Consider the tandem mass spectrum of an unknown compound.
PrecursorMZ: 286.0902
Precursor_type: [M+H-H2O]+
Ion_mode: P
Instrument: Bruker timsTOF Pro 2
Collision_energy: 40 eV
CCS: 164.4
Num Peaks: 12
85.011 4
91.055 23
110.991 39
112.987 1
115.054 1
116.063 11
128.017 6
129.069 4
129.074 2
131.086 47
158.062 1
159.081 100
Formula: C16H17NO3S
Smiles: O=C(O)C(CNC(=O)c1cccs1)Cc1cccc(C)c1
